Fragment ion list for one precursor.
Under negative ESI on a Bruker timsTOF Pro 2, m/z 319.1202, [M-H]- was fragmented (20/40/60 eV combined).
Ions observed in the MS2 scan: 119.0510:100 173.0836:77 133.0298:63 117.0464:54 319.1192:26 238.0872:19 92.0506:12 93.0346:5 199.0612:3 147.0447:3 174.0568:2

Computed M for [M-H]-: 319.1202 + 1.0073 = 320.1275
Of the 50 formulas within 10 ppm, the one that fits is C18H16N4O2 (+0.5 ppm, RDBE 13).
The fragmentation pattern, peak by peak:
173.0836 C9H9N4-, loss of C9H6O2
133.0298 C8H5O2-, loss of C10H10N4
119.0510 C8H7O-, loss of C10H8N4O
93.0346 C6H5O-, loss of C12H10N4O
These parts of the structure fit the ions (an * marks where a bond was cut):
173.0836 *NCc1nncn1-c1ccccc1
119.0510 *C1COc2ccccc21
93.0346 *Oc1ccccc1*
Conclusion: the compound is O=C(NCc1nncn1-c1ccccc1)C1COc2ccccc21, formula C18H16N4O2.
